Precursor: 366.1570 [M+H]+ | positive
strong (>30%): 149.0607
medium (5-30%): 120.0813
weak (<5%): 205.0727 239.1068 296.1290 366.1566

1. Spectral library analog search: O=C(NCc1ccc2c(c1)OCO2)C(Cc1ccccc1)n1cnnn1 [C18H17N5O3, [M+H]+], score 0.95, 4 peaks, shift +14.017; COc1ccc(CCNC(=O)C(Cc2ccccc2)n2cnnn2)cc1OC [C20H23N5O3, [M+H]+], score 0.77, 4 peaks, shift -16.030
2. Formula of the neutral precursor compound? C19H19N5O3
3. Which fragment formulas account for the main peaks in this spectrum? 296.1290 C18H18NO3+, 149.0607 C9H9O2+, 120.0813 C8H10N+
4. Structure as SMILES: O=C(NCc1ccc2c(c1)OCCO2)C(Cc1ccccc1)n1cnnn1
5. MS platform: Bruker timsTOF Pro 2
6. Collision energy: 20 eV
7. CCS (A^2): 188.2
